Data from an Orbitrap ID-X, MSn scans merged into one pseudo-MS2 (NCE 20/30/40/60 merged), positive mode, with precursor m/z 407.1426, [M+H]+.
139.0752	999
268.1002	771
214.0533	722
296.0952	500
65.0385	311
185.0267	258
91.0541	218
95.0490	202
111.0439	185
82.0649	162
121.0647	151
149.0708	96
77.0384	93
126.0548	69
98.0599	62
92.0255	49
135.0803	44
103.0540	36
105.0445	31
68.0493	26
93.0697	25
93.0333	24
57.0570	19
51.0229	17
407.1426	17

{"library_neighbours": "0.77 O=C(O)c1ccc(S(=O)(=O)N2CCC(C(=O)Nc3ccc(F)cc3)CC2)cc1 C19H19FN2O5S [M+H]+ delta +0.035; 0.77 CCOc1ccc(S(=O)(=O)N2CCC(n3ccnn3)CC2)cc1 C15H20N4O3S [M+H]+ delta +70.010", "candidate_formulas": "C10H21F3N8O4S (-1.3 ppm), C13H20F2N8O3S (+1.5 ppm), C20H23FN2O4S (-2.3 ppm), C21H27O4PS (-3.6 ppm); 88 CHNOPSFCl formulas within 5 ppm", "formula": "C20H23FN2O4S", "fragments": "296.0952 C14H18NO4S+, 268.1002 C13H18NO3S+, 214.0533 C9H12NO3S+, 185.0267 C8H9O3S+, 65.0385 C5H5+", "rdbe": "10", "smiles": "CCOc1cccc(S(=O)(=O)N2CCC(C(=O)Nc3ccc(F)cc3)CC2)c1"}
